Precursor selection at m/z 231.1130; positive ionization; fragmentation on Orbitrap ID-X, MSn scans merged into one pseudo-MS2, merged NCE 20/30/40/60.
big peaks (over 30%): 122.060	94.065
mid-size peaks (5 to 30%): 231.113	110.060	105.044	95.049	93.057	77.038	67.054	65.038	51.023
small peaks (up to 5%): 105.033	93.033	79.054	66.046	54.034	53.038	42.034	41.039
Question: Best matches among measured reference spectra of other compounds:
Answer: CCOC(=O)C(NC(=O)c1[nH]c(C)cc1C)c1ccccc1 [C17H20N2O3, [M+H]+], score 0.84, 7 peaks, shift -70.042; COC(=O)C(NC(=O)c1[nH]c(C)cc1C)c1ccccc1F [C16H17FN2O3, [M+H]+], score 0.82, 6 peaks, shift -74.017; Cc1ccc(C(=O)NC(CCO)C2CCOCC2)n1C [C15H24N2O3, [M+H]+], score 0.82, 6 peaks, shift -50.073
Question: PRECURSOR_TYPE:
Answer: [M+H]+
Question: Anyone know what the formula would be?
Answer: C13H14N2O2
Question: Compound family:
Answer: Benzenoids > Benzene and substituted derivatives > Diphenylmethanes
Question: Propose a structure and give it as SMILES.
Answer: c1cc(O)c(Cc2cc(N)ccc2O)cc1N
Question: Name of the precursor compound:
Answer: 2,2'-Methylenebis(4-aminophenol)
